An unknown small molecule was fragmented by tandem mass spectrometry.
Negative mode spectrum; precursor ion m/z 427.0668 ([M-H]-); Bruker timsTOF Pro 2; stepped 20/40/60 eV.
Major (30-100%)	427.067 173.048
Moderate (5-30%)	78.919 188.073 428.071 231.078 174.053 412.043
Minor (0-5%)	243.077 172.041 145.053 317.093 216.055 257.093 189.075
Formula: C21H21BrN2O3
Smiles: COc1cccc2c(=O)c(C)c(C(=O)NC(C)Cc3ccccc3Br)[nH]c12
